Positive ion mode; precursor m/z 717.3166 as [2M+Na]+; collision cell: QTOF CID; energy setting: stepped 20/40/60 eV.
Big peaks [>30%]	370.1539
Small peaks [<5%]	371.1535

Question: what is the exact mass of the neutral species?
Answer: 347.1645
Question: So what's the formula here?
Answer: C18H22FN3O3
Question: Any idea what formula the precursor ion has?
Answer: C36H44F2N6NaO6+
Question: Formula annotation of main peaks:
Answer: 370.1539 C18H22FN3NaO3+
